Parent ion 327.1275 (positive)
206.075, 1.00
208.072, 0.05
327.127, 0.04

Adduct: [M+H]+
Neutral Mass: 326.1201
Candidate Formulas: C17H18N4OS (+0.3 ppm), C12H24FN2O3PS (-8.3 ppm), C9H19FN6O4S (+9.1 ppm); 51 CHNOPSFCl formulas within 10 ppm
Formula: C17H18N4OS
Groups: amide; benzene ring; pyrazole; thiazole
Smiles: Cn1cc(-c2csc(C(C)(C)NC(=O)c3ccccc3)n2)cn1
Instrument: Bruker timsTOF Pro 2
Collision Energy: 20 eV
Ccs: 179.3
